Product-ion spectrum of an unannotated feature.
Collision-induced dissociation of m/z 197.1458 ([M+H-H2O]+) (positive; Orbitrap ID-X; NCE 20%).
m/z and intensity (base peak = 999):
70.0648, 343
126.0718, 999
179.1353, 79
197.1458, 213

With [M+H-H2O]+ as the ion type, we get M = 197.1458 + 17.0033 = 214.1491.
Elemental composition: C9H19BN2O3, +1.0 ppm, RDBE 2.
Main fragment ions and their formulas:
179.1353 C9H16BN2O+, loss of water (H2O)
126.0718 C5H9BNO2+, loss of C4H9N
70.0648 C4H8N+, loss of C5H10BNO2; pyrrolinium (proline/pyrrolidine immonium)
These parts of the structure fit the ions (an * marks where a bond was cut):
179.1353 *B(*)C1CCCN1C(=O)C(N)C(C)C
70.0648 *C(N)C(C)C
Compound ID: Talabostat; molecular formula C9H19BN2O3; SMILES C(=O)(C(N)C(C)C)N1CCCC1B(O)O
How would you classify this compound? Organic acids and derivatives > Carboxylic acids and derivatives > Amino acids, peptides, and analogues
